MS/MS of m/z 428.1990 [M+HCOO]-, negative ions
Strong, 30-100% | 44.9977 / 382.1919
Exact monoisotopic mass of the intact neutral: 383.2009
Possible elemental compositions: C22H26FN3O2 (-0.3 ppm), C16H34ClN3O3S (-0.4 ppm), C17H27ClFN7 (+2.0 ppm), C20H31FNO3P (-4.6 ppm); 27 CHNOPSFCl formulas within 5 ppm
Best-fit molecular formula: C22H26FN3O2
Which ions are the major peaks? 382.1919 C22H25FN3O2-
Chemical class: Phenylpyridines
Does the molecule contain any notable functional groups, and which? amide; benzene ring; pyridine; aryl fluoride
Give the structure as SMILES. Cc1c(F)cc(C(=O)NC2CC2)cc1-c1ccc(C(=O)NCC(C)(C)C)cn1
State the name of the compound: Losmapimod
Instrument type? Orbitrap ID-X
CE: 20% (normalized)
